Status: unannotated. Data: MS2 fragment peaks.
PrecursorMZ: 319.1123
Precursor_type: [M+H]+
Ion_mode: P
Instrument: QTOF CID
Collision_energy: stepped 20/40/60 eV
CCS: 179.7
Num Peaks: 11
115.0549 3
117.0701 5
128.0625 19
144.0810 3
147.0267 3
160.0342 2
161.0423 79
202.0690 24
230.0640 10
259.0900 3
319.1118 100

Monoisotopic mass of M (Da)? 318.1038. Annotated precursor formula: C16H19N2O3S+. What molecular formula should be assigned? C16H18N2O3S. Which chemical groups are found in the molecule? ester, amide, methoxy, benzene ring, thiazole. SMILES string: COC(=O)CNC(=O)Cc1sc(C)nc1-c1ccc(C)cc1.
